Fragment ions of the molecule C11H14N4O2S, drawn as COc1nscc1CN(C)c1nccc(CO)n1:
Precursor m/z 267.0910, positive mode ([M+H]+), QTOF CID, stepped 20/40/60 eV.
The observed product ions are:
minor, <5% | 70.996, 73.012, 95.061, 98.007
moderate, 5-30% | 98.991, 101.006, 267.091
major, >30% | 128.017, 152.083
Collision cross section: 156.4
